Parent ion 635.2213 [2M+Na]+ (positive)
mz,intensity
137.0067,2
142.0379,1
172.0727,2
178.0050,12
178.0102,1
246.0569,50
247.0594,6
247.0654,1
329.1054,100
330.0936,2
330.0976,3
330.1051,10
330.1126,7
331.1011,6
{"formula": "C14H18N4O2S", "fragments": "178.0050 C5H5N3NaOS+", "smiles": "COc1ccccc1CN(C)C(=O)CSc1nncn1C", "instrument": "Bruker timsTOF Pro 2", "collision_energy": "60 eV", "ccs": "247.5"}
